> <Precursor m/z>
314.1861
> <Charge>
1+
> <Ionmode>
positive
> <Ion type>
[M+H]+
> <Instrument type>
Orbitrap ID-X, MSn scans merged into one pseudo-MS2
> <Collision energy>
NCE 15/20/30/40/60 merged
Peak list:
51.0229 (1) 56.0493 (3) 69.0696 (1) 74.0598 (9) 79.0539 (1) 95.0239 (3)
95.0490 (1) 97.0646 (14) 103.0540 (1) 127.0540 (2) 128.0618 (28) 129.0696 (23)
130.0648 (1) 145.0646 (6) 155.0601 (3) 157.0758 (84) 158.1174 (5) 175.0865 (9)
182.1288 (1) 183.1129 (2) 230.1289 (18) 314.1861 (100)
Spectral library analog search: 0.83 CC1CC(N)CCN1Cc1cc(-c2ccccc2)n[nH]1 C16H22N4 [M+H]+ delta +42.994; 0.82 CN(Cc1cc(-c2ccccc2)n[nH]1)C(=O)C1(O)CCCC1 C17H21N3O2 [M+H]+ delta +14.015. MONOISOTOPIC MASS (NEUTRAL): 313.1790. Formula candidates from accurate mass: C18H23N3O2 (-0.6 ppm), C9H25FN7O2P (-1.0 ppm), C10H25ClFN7O (-1.6 ppm), C13H23F4N3O (+3.5 ppm), C11H20FN9O (+4.3 ppm); 13 CHNOPSFCl formulas within 5 ppm. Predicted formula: C18H23N3O2. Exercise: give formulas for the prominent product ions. 230.1289 C13H16N3O+; 175.0865 C10H11N2O+; 157.0758 C10H9N2+; 97.0646 C6H9O+; 74.0598 C3H8NO+. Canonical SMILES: c1ccc(-c2cc(CN3CCOC4(CCCOC4)C3)[nH]n2)cc1.
